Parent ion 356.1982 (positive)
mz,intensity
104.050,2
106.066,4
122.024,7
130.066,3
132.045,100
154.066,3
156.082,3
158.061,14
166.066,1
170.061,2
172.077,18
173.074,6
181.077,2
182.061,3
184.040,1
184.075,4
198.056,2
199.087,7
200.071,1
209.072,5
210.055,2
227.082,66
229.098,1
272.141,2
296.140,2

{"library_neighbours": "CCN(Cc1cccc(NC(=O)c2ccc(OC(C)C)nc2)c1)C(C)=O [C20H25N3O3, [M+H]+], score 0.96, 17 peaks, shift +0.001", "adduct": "[M+H-H2O]+", "candidate_formulas": "C13H33ClN5O3P (+1.4 ppm), C12H29ClFN7O3 (+2.8 ppm), C20H27N3O4 (+3.6 ppm), C20H27F4NO (-3.7 ppm), C16H33ClFNO5 (-4.4 ppm); 55 CHNOPSFCl formulas within 10 ppm", "formula": "C20H27N3O4", "fragments": "227.082 C13H11N2O2+, 172.077 C11H10NO+, 132.045 C8H6NO+", "smiles": "O=C(CN1CCCCCC1=O)Nc1cccc(OCC(=O)N2CCCC2)c1", "instrument": "Bruker timsTOF Pro 2", "collision_energy": "40 eV", "ccs": "183.5"}
